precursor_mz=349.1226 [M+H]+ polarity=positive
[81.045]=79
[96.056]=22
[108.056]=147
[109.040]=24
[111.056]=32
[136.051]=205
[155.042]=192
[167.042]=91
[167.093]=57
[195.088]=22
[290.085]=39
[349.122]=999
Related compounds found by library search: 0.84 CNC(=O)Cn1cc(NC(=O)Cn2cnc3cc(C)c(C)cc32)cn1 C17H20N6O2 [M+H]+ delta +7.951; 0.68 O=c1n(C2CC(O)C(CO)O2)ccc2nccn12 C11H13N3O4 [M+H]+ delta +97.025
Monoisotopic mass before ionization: 348.1146
What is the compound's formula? C15H14F2N6O2
Sum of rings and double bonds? 11
Groups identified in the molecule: amide; benzene ring; imidazole; pyrazole; aryl fluoride
Give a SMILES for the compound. O=C(Cn1cc(NC(=O)Cn2cnc3cc(F)c(F)cc32)cn1)NC
Which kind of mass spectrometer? Bruker timsTOF Pro 2
CE: stepped 20/40/60 eV
CCS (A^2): 174.6
